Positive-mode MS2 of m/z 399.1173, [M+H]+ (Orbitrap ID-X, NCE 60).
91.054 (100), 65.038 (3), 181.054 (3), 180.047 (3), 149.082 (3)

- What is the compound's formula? C17H18N8S2
- Can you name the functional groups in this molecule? thioether, benzene ring, pyrimidine
- Elucidated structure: Cc1cc(C)n2nc(SCc3nnc(SCc4ccccc4)n3N)nc2n1
